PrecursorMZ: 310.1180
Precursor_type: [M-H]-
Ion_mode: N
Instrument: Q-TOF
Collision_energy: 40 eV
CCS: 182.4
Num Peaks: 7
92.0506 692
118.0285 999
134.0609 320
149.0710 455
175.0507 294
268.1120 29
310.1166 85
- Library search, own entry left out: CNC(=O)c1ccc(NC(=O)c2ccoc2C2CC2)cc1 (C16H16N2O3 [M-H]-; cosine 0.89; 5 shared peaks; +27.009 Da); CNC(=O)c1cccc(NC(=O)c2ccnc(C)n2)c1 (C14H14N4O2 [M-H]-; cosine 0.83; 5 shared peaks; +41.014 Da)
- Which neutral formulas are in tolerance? C13H13N9O (+3.1 ppm), C17H17N3O3 (-5.5 ppm), C18H15F2N3 (+6.0 ppm); 36 CHNOPSFCl formulas within 10 ppm
- Composition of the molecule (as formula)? C17H17N3O3
- Label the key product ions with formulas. 149.0710 C8H9N2O-; 118.0285 C7H4NO-; 92.0506 C6H6N-
- Determine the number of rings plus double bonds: 11
- Canonical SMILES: CNC(=O)c1ccc(NC(=O)c2ccc(NC(C)=O)cc2)cc1
